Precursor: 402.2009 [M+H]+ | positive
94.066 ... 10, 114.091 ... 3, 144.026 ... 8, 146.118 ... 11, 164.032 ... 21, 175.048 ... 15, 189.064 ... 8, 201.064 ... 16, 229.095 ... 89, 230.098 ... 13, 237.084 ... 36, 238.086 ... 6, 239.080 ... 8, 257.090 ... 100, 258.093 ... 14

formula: C19H26F3N3O3
smiles: COCCC1COCCN1C(=O)C1CCCN(c2ncccc2C(F)(F)F)C1
instrument: Bruker timsTOF Pro 2
collision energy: 40 eV
ccs: 187.1
